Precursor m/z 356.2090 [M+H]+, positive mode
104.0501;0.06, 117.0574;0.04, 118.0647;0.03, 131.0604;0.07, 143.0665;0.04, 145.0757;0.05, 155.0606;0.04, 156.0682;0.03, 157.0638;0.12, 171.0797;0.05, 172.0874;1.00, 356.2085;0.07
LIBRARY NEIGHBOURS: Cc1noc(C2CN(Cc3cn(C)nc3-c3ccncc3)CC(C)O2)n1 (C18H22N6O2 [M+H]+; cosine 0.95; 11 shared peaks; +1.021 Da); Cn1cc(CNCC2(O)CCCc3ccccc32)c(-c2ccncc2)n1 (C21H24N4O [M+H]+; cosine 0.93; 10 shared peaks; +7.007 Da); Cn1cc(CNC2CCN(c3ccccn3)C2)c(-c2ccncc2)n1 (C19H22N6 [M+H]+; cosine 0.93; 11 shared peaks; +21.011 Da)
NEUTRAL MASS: 355.2008
FORMULA: C19H25N5O2
PRECURSOR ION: C19H26N5O2+
FRAGMENTS: 172.0874 C10H10N3+; 155.0606 C10H7N2+; 145.0757 C9H9N2+; 131.0604 C8H7N2+; 104.0501 C7H6N+
GROUPS: amide; tertiary amine; pyridine; piperazine; pyrazole
SMILES: Cn1cc(CN2CCN(C(=O)C3CCCO3)CC2)c(-c2ccncc2)n1
NAME: 1-{[1-methyl-3-(pyridin-4-yl)-1H-pyrazol-4-yl]methyl}-4-(oxolane-2-carbonyl)piperazine
INSTRUMENT: Bruker timsTOF Pro 2
COLLISION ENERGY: stepped 20/40/60 eV
CCS: 187.7
